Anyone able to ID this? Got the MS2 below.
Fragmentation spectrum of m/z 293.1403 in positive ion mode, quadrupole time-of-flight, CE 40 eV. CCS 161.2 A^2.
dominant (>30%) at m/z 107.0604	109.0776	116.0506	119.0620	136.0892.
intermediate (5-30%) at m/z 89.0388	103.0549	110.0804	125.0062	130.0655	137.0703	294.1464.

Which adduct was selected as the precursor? [M+H]+. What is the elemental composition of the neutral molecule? C17H16N4O. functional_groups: amide, nitrile, benzene ring, pyrimidine. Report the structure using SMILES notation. N#Cc1ccc(CCC(=O)N2CCc3ncncc3C2)cc1.
